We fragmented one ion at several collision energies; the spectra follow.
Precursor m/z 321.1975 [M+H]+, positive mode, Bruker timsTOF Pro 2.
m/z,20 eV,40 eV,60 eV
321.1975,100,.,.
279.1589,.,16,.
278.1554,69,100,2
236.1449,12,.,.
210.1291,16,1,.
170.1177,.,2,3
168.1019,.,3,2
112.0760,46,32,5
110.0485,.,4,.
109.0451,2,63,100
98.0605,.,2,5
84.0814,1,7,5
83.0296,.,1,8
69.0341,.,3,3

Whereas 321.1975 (C18H26FN2O2+) is the most intense fragment under gentle conditions, 109.0451 (C7H6F+) prevails under harsh ones.
Formula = C18H25FN2O2
Smiles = C1CC(OCc2ccc(F)cc2)CCN1C(=O)C1CCNC1C
Name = 4-[(4-fluorophenyl)methoxy]-1-(2-methylpyrrolidine-3-carbonyl)piperidine
